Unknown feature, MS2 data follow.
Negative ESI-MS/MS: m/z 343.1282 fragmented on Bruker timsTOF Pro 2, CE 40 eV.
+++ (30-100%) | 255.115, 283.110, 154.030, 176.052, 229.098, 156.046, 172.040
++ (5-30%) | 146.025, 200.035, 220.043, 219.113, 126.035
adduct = [M-H]-
formula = C16H19F3N2O3
smiles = O=C(CCC(F)(F)F)Nc1ccc(C(=O)OC2CCNCC2)cc1
